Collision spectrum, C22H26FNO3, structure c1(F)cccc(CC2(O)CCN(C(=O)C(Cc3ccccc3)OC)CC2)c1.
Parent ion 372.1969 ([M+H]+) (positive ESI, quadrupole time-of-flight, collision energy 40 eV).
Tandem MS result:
(103.055,39)
(105.068,30) [C8H9+]
(109.046,16) [C7H6F+]
(115.056,15)
(131.050,21)
(135.081,100) [C9H11O+]
(149.078,25) [C10H10F+]
(161.077,32) [C11H10F+]
(175.093,29) [C12H12F+]
(218.097,27)
(298.162,15) [C19H21FNO+]
Ion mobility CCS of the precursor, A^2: 268.6
